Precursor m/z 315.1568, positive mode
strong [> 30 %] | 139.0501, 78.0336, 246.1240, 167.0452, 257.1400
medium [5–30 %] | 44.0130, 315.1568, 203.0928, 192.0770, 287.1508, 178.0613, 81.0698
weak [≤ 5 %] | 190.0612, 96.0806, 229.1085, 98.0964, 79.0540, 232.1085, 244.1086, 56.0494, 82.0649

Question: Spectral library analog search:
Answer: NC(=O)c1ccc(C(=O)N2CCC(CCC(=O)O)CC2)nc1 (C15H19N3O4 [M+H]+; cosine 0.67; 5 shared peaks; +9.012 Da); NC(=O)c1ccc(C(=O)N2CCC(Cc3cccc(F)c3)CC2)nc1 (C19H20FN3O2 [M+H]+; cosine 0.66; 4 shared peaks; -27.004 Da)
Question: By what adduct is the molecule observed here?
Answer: [M+H]+
Question: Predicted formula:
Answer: C15H18N6O2
Question: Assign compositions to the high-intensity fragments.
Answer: 246.1240 C13H16N3O2+, 78.0336 C5H4N+, 44.0130 CH2NO+
Question: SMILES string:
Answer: NC(=O)c1ccc(C(=O)N2CCCC(Cn3ccnn3)C2)nc1
Question: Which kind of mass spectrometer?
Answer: Orbitrap ID-X
Question: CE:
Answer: merged NCE 20/30/60
